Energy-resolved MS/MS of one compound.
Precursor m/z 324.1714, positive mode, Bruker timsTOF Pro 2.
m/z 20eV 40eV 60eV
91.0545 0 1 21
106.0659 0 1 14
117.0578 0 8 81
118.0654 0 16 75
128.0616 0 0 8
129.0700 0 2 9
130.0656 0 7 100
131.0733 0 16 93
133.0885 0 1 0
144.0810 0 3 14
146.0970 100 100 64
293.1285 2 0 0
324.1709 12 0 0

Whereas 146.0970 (C10H12N+) is the most intense fragment under gentle conditions, 130.0656 (C9H8N+) prevails under harsh ones.
Anyone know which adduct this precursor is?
[M+H]+
Fragment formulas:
146.0970 C10H12N+, 144.0810 C10H10N+, 131.0733 C9H9N+, 130.0656 C9H8N+, 118.0654 C8H8N+, 117.0578 C8H7N+, 106.0659 C7H8N+, 91.0545 C7H7+
Proposed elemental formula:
C19H21N3O2
Annotation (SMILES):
CNC(=O)c1cccc(NC(=O)CN2c3ccccc3CC2C)c1
